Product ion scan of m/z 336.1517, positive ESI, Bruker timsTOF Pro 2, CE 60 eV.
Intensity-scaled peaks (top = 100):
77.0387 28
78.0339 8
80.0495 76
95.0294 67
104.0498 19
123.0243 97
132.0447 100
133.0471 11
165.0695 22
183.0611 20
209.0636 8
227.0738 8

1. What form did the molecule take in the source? [M+H]+
2. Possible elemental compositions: C14H23ClF5N (+1.5 ppm), C19H23ClFNO (-2.4 ppm), C20H18FN3O (+3.1 ppm), C12H22FN5O3S (+5.0 ppm), C12H25F3NO4P (-8.7 ppm); 44 CHNOPSFCl formulas within 10 ppm
3. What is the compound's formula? C20H18FN3O
4. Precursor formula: C20H19FN3O+
5. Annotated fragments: 132.0447 C8H6NO+, 123.0243 C7H4FO+, 95.0294 C6H4F+, 80.0495 C5H6N+, 77.0387 C6H5+
6. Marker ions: 77.0387 = phenyl
7. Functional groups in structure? amide; secondary amine; benzene ring; pyridine; aryl fluoride
8. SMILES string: O=C(Nc1cccc(CNCc2ccncc2)c1)c1cccc(F)c1
